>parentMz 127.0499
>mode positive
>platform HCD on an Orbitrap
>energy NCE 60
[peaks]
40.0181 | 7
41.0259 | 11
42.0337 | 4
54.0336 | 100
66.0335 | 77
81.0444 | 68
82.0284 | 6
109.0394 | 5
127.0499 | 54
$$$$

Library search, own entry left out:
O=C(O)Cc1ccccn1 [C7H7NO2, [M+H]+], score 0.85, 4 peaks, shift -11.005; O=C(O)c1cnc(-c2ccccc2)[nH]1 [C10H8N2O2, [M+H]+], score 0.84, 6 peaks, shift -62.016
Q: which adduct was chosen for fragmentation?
[M+H]+
What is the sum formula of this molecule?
C5H6N2O2
Assign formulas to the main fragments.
109.0394 C5H5N2O+, 81.0444 C4H5N2+, 66.0335 C4H4N+
NP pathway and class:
Alkaloids; Histidine alkaloids
Inferred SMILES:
Cc1ncc(C(=O)O)[nH]1
Which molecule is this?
2-Methyl-1H-imidazole-4-carboxylic acid
